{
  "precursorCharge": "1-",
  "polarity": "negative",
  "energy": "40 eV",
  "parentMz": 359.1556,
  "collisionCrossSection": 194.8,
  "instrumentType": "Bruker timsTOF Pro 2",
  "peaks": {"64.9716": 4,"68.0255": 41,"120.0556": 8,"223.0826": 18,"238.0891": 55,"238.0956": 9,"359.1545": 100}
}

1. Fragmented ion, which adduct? [M-H]-
2. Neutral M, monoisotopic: 360.1620
3. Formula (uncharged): C18H24N4O2S
4. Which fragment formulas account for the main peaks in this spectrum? 238.0891 C12H16NO2S-, 120.0556 C6H6N3-, 68.0255 C2H2N3-, 64.9716 HO2S-
5. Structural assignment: O=S(=O)(NC1CCCn2ncnc21)c1ccc(C2CCCCC2)cc1
